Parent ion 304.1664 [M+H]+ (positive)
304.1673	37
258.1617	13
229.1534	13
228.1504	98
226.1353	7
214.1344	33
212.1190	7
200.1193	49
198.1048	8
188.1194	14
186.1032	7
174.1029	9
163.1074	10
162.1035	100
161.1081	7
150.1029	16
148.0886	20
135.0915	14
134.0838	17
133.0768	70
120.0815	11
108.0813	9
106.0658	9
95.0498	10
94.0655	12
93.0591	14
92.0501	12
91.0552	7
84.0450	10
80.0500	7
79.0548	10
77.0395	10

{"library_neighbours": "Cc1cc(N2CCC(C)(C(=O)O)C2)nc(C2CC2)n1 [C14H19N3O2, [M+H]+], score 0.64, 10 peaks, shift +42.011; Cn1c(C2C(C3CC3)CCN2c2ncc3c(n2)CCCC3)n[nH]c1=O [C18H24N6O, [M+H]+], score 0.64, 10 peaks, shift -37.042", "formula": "C16H21N3O3", "groups": "carboxylic acid; pyrrolidine; pyrimidine", "smiles": "Cc1cc(N2CC3COCCC3(C(=O)O)C2)nc(C2CC2)n1", "name": "rac-(3aR,7aR)-2-(2-cyclopropyl-6-methylpyrimidin-4-yl)-octahydropyrano[3,4-c]pyrrole-7a-carboxylic acid", "instrument": "Bruker timsTOF Pro 2", "collision_energy": "60 eV", "ccs": "175.0"}
